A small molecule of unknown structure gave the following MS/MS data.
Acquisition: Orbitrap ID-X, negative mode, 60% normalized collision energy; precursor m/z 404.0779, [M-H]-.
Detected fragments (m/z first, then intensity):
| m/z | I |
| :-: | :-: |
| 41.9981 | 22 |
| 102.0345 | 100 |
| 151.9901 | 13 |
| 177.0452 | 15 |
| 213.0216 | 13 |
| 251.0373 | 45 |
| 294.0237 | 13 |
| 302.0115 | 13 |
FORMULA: C20H15ClF3N3O
SMILES: N#Cc1ccc(C2(C3CC3)c3cc(Cl)ccc3NC(=O)N2CC(F)(F)F)cc1
